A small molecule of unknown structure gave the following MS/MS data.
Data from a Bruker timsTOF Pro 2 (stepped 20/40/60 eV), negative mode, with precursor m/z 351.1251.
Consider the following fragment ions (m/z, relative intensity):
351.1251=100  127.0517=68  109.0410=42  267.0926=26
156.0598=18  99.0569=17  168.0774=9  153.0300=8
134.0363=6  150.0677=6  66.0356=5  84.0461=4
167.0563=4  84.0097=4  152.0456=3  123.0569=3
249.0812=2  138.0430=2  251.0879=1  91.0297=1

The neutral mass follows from [M-H]- as 351.1251 + 1.0073 = 352.1324 Da.
85 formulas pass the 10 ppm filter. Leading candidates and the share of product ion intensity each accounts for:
C14H20N6O3S +1.8 ppm, 100%
C12H22FN4O5P +3.4 ppm, 100%
C10H19F2N8O2P -3.7 ppm, 100%
C11H18F2N6O5 +4.8 ppm, 100%
Both C14H20N6O3S and C11H18F2N6O5 account for the product ions equally. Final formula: C14H20N6O3S (+1.8 ppm, RDBE 8).
The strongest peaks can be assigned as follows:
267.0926 C11H15N4O2S-, loss of C3H4N2O
156.0598 C6H10N3S-, loss of C8H9N3O3
127.0517 C5H7N2O2-, loss of C9H12N4OS
109.0410 C5H5N2O-, loss of C9H14N4O2S
99.0569 C4H7N2O-, loss of C10H12N4O2S
Fragment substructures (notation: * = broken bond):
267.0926 *C1CC(O)CN1C(=O)Nc1nnc(CC(C)C)s1
156.0598 *Nc1nnc(CC(C)C)s1
127.0517 *NC(=O)N1CC(O)CC1*
109.0410 *CC(*)c1nc(C)no1
Note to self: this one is Cc1noc(C2CC(O)CN2C(=O)Nc2nnc(CC(C)C)s2)n1, C14H20N6O3S.
